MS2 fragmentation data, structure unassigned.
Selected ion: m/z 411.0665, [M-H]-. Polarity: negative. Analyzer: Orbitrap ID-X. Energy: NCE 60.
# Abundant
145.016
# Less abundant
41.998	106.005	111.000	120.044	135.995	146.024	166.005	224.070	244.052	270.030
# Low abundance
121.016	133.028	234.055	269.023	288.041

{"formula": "C22H18Cl2N2O2", "groups": "amide; benzene ring; aryl chloride", "smiles": "O=C(NCc1ccc(Cl)cc1)c1ccccc1C(=O)NCc1ccc(Cl)cc1"}
